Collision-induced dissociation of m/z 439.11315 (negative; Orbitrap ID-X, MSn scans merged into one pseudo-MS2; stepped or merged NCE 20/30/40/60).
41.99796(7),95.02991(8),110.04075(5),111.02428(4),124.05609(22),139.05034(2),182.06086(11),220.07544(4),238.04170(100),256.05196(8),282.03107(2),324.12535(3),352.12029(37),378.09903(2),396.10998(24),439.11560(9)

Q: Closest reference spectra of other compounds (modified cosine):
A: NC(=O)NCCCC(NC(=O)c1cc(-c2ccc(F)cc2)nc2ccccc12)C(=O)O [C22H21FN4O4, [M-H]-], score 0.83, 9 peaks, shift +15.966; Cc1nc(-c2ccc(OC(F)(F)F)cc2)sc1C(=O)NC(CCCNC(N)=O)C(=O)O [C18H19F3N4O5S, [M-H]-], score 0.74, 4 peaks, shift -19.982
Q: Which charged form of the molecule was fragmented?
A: [M+HCOO]-
Q: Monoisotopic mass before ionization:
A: 394.1151
Q: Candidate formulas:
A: C11H20Cl2N10O2 (+0.4 ppm), C22H19FN2O2S (-0.5 ppm), C9H15F5N8O4 (+3.3 ppm); 90 CHNOPSFCl formulas within 5 ppm
Q: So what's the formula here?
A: C22H19FN2O2S
Q: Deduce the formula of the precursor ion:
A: C23H20FN2O4S-
